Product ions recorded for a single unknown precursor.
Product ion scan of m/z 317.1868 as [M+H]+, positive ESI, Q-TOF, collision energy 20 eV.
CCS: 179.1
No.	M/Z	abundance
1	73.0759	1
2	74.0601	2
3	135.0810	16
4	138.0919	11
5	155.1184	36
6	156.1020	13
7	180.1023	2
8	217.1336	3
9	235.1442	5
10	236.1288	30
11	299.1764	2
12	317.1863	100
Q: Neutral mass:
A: 316.1787
Q: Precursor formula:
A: C18H25N2O3+
Q: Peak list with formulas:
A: 235.1442 C13H19N2O2+, 155.1184 C8H15N2O+, 138.0919 C8H12NO+, 135.0810 C9H11O+
Q: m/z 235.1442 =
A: C13H19N2O2+
Q: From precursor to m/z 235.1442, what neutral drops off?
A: C5H6O
Q: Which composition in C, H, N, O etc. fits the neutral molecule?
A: C18H24N2O3
Q: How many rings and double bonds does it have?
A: 8
Q: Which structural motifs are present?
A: amide; methoxy; benzene ring
Q: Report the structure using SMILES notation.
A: C1C(NC(=O)C2CCC2)CN1C(=O)Cc1cc(C)ccc1OC
